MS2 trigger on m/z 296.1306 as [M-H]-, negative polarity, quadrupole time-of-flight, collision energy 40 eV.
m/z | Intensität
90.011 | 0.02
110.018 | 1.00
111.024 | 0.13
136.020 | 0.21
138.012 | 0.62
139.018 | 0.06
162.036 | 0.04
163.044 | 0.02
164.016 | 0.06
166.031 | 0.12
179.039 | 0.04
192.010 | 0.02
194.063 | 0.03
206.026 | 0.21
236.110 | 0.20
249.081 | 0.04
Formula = C15H20FNO4
Fragments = 249.081 C13H12FNO3-, 236.110 C13H15FNO2-, 206.026 C10H5FNO3-, 166.031 C8H5FNO2-, 162.036 C9H5FNO-, 138.012 C7H3FO2-, 136.020 C7H3FNO-, 110.018 C6H3FO-
Smiles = COC(=O)C(CC(C)C)N(C)C(=O)c1ccc(O)c(F)c1
